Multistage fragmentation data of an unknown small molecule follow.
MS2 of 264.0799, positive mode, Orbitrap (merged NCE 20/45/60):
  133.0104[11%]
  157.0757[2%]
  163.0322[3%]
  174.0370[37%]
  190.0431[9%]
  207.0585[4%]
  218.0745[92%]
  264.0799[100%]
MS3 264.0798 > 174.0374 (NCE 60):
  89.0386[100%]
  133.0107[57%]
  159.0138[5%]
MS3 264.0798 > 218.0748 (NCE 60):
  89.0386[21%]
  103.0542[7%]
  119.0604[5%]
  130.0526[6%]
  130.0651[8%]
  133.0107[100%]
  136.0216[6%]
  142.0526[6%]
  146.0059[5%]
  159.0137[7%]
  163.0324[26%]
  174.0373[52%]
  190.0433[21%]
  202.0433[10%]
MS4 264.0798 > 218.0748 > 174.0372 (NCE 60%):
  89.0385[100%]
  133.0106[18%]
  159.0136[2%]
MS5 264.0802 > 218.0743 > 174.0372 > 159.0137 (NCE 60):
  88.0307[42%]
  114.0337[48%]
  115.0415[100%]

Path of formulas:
C12H14N3O2S+ -(C2H6N2O2)-> C10H8NS+
C12H14N3O2S+ -(CH2O2)-> C11H12N3S+ -(CH4N2)-> C10H8NS+ -(CH3)-> C9H5NS+
adduct	[M+H]+
formula	C12H13N3O2S
smiles	O=C(O)CNc1ncnc2sc3c(c12)CCCC3
